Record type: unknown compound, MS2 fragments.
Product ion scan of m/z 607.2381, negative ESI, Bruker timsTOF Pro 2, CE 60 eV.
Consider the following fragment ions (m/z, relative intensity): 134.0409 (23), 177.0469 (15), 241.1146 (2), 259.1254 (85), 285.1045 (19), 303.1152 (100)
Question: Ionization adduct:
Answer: [2M-H]-
Question: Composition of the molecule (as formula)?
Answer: C16H17FN2O3
Question: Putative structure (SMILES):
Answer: O=C(O)CC1CCN(C(=O)c2cc3c(F)cccc3[nH]2)CC1
